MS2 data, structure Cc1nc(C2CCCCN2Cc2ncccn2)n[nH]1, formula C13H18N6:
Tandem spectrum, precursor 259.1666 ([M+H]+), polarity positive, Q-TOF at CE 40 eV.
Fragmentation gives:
minor (up to 5%): m/z 68.0503 [C4H6N+],94.0531 [C5H6N2+],122.0720 [C6H8N3+],131.0610 [C8H7N2+],150.1032 [C8H12N3+],159.0918 [C10H11N2+]
moderate (5 to 30%): m/z 82.0658 [C5H8N+],83.0736 [C5H9N+],96.0815 [C6H10N+],147.0923 [C9H11N2+],148.0874 [C8H10N3+]
major (over 30%): m/z 176.1187 [C10H14N3+]
